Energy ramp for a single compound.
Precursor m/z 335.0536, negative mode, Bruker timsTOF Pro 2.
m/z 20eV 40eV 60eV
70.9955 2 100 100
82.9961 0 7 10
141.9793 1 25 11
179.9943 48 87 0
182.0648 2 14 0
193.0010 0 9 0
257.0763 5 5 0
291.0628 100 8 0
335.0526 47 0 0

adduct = [M-H]-
fragments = 291.0628 C14H15N2OS2-, 179.9943 C8H6NS2-
formula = C15H16N2O3S2
smiles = Cc1nc(-c2cccs2)sc1C(=O)N1CCCCC1C(=O)O
